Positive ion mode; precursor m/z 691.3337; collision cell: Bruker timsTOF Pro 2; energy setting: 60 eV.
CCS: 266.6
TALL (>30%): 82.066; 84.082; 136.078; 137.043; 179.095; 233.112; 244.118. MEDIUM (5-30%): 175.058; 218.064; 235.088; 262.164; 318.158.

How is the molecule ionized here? [2M+H]+. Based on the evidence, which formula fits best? C17H23N5OS. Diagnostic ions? 84.082 = tetrahydropyridinium (piperidine type). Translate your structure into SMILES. Cc1c(C(=O)N2CCCC2c2cccs2)nnn1C1CCNCC1.
